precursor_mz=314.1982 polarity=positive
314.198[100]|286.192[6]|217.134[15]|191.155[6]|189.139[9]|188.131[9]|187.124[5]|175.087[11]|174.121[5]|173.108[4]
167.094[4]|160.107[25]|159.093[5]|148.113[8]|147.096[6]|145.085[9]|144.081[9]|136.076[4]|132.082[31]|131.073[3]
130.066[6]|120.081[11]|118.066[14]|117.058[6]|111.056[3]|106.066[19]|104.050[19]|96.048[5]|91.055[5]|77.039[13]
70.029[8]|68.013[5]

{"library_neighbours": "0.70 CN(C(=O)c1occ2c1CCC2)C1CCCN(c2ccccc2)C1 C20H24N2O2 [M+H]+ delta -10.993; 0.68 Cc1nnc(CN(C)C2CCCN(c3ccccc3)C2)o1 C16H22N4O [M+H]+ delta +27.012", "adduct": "[M+H]+", "neutral_mass": "313.1903", "formula": "C17H23N5O", "diagnostic_ions": "77.039 = phenyl", "rdbe": "9", "smiles": "CCC1CN(c2ccccc2)CCN1C(=O)c1cnnn1CC", "name": "2-ethyl-1-(1-ethyl-1H-1,2,3-triazole-5-carbonyl)-4-phenylpiperazine", "instrument": "Bruker timsTOF Pro 2", "collision_energy": "20/40/60 eV combined", "ccs": "179.1"}
